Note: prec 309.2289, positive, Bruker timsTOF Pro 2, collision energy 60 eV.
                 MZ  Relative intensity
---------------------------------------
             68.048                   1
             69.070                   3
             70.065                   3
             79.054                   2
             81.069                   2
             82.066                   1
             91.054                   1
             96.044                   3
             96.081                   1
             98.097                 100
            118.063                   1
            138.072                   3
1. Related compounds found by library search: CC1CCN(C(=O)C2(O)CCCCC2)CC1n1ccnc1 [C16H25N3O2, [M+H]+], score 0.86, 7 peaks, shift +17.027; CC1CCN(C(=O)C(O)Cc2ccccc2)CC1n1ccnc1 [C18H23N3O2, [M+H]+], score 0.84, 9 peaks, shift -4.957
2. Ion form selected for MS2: [M+H]+
3. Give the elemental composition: C16H28N4O2
4. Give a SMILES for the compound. Cc1cc(CNC(=O)N2CCC(CN(C)C(C)C)CC2)on1
